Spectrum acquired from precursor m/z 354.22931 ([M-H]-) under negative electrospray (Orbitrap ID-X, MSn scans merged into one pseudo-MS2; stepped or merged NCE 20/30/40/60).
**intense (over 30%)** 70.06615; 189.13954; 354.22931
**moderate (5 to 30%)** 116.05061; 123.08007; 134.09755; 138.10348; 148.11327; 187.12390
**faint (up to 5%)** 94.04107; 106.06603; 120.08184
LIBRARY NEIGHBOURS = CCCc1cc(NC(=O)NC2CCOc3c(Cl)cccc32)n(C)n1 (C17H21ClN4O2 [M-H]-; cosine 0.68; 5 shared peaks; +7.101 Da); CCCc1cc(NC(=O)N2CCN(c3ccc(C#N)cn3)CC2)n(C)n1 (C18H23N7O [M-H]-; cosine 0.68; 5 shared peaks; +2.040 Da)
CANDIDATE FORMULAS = C16H34FNO6 (-1.2 ppm), C20H29N5O (-1.8 ppm), C19H33NO5 (+2.0 ppm), C17H35F2NO2S (+2.6 ppm); 11 CHNOPSFCl formulas within 5 ppm
FORMULA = C20H29N5O
PRECURSOR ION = C20H28N5O-
RDBE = 9
SMILES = CCCc1cc(NC(=O)N2Cc3ccccc3N(C)CC2CC)n(C)n1
